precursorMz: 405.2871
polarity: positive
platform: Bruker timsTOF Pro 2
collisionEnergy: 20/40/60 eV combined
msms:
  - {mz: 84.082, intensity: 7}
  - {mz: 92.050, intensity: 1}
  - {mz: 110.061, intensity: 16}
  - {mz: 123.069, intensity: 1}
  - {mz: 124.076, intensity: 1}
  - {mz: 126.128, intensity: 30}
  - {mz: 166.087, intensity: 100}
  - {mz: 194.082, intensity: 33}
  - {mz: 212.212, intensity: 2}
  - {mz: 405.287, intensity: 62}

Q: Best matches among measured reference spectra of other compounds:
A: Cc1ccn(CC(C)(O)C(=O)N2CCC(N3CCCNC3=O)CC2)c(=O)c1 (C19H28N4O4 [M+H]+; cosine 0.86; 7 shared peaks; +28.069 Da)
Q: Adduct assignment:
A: [M+H]+
Q: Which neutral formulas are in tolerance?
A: C20H41N2O4P (-1.4 ppm), C22H36N4O3 (+2.7 ppm), C20H38F2N4S (+3.2 ppm), C17H37ClN8O (+4.8 ppm); 25 CHNOPSFCl formulas within 10 ppm
Q: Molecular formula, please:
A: C22H36N4O3
Q: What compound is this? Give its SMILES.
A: Cc1ccn(CC(C)(O)C(=O)N2CCN(C3CCN(C(C)C)CC3)CC2)c(=O)c1
